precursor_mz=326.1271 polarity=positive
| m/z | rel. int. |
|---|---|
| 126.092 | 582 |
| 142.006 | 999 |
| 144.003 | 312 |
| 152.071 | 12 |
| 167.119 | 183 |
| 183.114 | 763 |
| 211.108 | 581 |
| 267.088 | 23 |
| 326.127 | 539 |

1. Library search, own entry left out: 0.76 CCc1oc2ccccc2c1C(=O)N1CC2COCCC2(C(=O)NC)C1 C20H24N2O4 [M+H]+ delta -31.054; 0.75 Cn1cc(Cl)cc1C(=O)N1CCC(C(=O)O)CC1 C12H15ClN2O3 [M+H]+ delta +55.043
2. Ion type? [M+H]+
3. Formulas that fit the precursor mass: C15H20ClN3O3 (+1.6 ppm), C10H21Cl2N7O (+4.2 ppm), C15H20ClF4N (-6.8 ppm), C13H19ClF3N3O (+9.1 ppm); 46 CHNOPSFCl formulas within 10 ppm
4. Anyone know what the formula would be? C15H20ClN3O3
5. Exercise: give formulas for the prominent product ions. 211.108 C10H15N2O3+; 183.114 C9H15N2O2+; 167.119 C9H15N2O+; 142.006 C6H5ClNO+; 126.092 C7H12NO+
6. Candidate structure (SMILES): CNC(=O)C12CCOCC1CN(C(=O)c1cc(Cl)cn1C)C2
7. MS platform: Bruker timsTOF Pro 2
8. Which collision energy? 20 eV
9. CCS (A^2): 172.6
